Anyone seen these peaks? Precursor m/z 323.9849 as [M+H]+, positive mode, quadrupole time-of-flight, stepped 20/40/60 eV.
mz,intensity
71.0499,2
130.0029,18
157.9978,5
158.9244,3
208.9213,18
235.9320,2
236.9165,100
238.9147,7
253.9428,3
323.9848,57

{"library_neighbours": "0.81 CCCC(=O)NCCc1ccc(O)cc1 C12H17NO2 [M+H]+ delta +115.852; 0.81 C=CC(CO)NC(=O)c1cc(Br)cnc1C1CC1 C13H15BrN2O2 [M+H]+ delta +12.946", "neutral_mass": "322.9769", "formula": "C11H9BrF3NO2", "fragments": "236.9165 C7HBrF3O+, 208.9213 C6HBrF3+, 130.0029 C6HF3+", "smiles": "Fc1cc(Br)c(F)c(F)c1C(=O)NC1CCOC1"}
